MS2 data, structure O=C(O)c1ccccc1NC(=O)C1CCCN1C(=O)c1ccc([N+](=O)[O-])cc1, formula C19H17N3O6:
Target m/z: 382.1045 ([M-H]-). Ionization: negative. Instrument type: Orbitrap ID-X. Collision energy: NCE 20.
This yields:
45.9933 5 NO2-
136.0404 5 C7H6NO2-
219.0769 26 C11H11N2O3-
241.0611 3 C13H9N2O3-
245.0560 4 C12H9N2O4-
338.1128 5 C18H16N3O4-
382.1024 100 C19H16N3O6-
